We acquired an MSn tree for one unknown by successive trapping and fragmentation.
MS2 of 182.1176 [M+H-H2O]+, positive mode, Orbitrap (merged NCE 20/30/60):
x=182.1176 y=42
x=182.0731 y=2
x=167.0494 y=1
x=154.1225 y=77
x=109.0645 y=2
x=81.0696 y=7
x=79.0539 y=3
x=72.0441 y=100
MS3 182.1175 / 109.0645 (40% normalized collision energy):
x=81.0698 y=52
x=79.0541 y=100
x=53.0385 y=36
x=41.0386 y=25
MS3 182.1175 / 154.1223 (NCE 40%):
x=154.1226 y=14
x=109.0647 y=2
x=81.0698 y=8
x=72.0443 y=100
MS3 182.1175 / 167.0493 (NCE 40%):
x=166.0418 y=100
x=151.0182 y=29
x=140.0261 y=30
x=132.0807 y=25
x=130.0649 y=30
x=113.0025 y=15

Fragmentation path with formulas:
C10H16NO2+, minus C3H7NO gives C7H9O+
C10H16NO2+, minus CO gives C9H16NO+
formula	C10H17NO3
smiles	CN(C)C(=O)C1CCC(C(=O)O)CC1
